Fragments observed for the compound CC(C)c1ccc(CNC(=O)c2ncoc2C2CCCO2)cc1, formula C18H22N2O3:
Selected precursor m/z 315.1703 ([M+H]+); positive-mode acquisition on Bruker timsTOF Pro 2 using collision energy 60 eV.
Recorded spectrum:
1) [77.039,12] [C6H5+]
2) [79.055,10] [C6H7+]
3) [91.055,41] [C7H7+]
4) [93.070,5] [C7H9+]
5) [103.055,11] [C8H7+]
6) [105.070,100] [C8H9+]
7) [115.055,14] [C9H7+]
8) [117.070,56] [C9H9+]
9) [118.078,36] [C9H10+]
10) [131.086,8] [C10H11+]
11) [133.102,24] [C10H13+]
Ion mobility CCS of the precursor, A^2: 181.0
